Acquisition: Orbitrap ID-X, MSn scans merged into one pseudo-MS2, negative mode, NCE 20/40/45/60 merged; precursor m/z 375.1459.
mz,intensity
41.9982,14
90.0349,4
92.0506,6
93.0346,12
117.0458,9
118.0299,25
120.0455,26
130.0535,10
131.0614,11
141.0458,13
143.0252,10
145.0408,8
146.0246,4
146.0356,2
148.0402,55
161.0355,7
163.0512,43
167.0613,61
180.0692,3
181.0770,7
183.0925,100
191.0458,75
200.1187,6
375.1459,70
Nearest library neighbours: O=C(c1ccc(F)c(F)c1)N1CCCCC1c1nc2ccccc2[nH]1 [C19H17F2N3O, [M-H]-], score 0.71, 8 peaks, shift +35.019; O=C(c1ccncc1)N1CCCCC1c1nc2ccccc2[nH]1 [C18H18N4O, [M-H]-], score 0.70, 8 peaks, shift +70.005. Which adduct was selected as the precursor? [M-H]-. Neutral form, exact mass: 376.1535. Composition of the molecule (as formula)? C21H20N4O3. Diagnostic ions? 41.9982 = cyanate. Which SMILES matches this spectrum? O=C1COc2ccc(C(=O)N3CCCCC3c3nc4ccccc4[nH]3)cc2N1.
